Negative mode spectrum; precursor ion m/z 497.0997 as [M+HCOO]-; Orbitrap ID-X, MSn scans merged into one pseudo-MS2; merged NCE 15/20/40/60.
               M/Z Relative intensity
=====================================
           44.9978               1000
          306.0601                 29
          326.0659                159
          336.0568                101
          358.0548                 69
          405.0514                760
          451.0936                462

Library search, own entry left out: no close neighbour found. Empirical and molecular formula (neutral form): C21H19F3N2O4S. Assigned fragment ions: 451.0936 C21H18F3N2O4S-, 44.9978 CHO2-. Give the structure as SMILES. CCOC(=O)Cn1nc(C(F)(F)F)cc1-c1ccc(-c2cccc(S(C)(=O)=O)c2)cc1. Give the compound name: Rovazolac.
